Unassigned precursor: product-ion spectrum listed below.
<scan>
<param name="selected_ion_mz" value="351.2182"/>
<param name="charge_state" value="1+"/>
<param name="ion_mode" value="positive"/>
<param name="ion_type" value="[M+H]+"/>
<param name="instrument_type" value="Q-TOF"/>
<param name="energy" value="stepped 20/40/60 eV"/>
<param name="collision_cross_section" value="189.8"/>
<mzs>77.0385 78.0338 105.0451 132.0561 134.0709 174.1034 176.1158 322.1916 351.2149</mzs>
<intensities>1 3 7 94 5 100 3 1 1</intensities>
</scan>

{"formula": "C21H26N4O", "smiles": "c1c(CNCC2CCOC2c2ccccc2)cnc2c1cnn2C(C)C"}
